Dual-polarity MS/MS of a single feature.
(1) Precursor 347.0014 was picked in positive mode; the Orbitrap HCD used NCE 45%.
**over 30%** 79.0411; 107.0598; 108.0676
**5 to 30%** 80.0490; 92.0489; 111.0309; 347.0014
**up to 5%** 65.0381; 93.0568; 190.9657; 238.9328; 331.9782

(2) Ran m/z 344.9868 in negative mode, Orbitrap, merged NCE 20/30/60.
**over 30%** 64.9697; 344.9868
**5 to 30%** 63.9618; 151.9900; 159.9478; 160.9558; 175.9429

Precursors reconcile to 345.9941 from 347.0014 as [M+H]+, 345.9941 from 344.9868 as [M-H]-.
Q: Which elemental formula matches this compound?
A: C13H12Cl2N2O3S
Q: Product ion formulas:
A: from the [M-H]- precursor, 160.9558 C6H3Cl2O-, 159.9478 C6H2Cl2O-, 64.9697 HO2S-, 63.9618 O2S-
Q: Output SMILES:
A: COc1c(S(=O)(=O)NCc2cccnc2)ccc(Cl)c1Cl
